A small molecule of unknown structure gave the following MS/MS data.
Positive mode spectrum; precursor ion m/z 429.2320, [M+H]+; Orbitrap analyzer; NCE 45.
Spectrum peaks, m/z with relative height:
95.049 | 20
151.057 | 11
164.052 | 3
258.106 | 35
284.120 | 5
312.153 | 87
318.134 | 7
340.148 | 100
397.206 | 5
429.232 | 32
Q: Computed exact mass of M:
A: 428.2246
Q: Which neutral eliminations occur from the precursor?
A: CH4O (methanol) to 397.206
Q: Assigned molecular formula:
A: C23H32N4O2S
Q: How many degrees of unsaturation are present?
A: 10
Q: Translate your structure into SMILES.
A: COCCCNC(=O)C1CCN(c2ccc(Sc3ccc(C(C)C)cc3)nn2)CC1
Q: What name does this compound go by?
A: N-(3-METHOXYPROPYL)-1-(6-{[4-(PROPAN-2-YL)PHENYL]SULFANYL}PYRIDAZIN-3-YL)PIPERIDINE-4-CARBOXAMIDE
